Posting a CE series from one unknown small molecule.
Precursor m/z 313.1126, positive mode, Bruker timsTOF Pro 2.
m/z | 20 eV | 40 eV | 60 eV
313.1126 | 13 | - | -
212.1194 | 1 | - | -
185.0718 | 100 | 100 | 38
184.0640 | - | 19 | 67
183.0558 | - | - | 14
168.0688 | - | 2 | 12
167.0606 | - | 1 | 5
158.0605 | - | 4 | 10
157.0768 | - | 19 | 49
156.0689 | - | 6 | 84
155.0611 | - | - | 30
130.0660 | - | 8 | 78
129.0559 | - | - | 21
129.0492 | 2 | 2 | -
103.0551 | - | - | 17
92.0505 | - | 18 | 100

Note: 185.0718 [C11H9N2O+] is the top peak at low CE, replaced by 92.0505 [C6H6N+] once the energy is high.
Which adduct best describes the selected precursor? [M+H]+. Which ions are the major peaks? 185.0718 C11H9N2O+; 184.0640 C11H8N2O+; 183.0558 C11H7N2O+; 168.0688 C11H8N2+; 157.0768 C10H9N2+; 156.0689 C10H8N2+; 155.0611 C10H7N2+; 92.0505 C6H6N+. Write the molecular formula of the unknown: C16H16N4OS. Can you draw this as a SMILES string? CCN(C(=O)c1cccn1Cc1ccncc1)c1nccs1.
